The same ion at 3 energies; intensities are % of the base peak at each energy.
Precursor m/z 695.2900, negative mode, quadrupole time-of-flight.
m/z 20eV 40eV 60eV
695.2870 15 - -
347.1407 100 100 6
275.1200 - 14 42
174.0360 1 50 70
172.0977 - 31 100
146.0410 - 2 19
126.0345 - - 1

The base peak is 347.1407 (C18H20FN2O4-) when the collision energy is low and 172.0977 (C8H14NO3-) when it is high.
Question: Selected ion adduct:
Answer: [2M-H]-
Question: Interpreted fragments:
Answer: 347.1407 C18H20FN2O4-; 275.1200 C15H16FN2O2-; 174.0360 C10H5FNO-; 172.0977 C8H14NO3-; 146.0410 C9H5FN-
Question: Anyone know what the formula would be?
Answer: C18H21FN2O4
Question: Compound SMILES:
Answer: O1CCCC1CN(CCC(=O)O)C(=O)Cc1c[nH]c2ccc(F)cc12
